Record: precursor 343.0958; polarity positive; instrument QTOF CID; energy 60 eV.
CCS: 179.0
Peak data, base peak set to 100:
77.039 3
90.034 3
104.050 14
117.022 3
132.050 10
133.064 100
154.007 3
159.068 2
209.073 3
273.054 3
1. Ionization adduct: [M+H]+
2. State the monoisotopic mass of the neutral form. 342.0884
3. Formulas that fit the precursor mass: C17H15ClN4O2 (+0.5 ppm), C16H20Cl2N2O2 (-4.9 ppm), C11H20Cl2N4O4 (+6.9 ppm), C10H18N2O11 (-7.4 ppm), C13H21Cl2FN2O3 (-8.2 ppm); 103 CHNOPSFCl formulas within 10 ppm
4. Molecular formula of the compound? C17H15ClN4O2
5. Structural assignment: CC1CN(C(=O)c2ccc3c(c2)nnn3C)c2cc(Cl)ccc2O1
